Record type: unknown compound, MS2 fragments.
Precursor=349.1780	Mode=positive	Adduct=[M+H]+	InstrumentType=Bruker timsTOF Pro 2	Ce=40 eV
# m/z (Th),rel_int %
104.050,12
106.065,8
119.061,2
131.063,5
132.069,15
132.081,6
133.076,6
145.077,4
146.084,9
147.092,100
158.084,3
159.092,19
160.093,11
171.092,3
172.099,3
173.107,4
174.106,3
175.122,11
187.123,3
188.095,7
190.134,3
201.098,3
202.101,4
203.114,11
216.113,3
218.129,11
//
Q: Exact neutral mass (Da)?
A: 348.1699
Q: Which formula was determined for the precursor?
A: C19H21N6O+
Q: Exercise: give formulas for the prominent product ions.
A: 175.122 C11H15N2+, 159.092 C10H11N2+, 147.092 C9H11N2+, 132.069 C8H8N2+, 104.050 C7H6N+
Q: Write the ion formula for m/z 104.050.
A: C7H6N+
Q: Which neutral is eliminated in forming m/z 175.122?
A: C8H6N4O
Q: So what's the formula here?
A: C19H20N6O
Q: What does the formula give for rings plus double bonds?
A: 13
Q: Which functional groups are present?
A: amide, aniline nitrogen, benzene ring
Q: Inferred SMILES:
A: CC(C(=O)N1CCN(C)c2ccccc21)n1nnc(-c2ccccc2)n1
